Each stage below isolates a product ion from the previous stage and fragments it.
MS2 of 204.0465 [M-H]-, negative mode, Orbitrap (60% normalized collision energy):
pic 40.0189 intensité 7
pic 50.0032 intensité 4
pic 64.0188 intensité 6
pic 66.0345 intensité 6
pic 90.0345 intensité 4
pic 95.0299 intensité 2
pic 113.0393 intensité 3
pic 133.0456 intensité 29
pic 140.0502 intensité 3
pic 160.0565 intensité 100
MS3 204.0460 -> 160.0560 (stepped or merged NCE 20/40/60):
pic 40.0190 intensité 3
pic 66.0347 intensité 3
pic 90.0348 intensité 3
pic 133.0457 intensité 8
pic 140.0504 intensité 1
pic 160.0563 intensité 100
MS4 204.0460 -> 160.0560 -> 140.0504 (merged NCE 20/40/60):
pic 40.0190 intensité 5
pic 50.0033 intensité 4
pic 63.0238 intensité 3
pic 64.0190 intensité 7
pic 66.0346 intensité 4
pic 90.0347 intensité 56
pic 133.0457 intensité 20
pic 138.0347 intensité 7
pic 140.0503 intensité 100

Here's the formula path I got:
C11H7FNO2- -(CO2)-> C10H7FN- -(FH)-> C10H6N-
FORMULA	C11H8FNO2
SMILES	O=C(O)c1c[nH]cc1-c1ccc(F)cc1
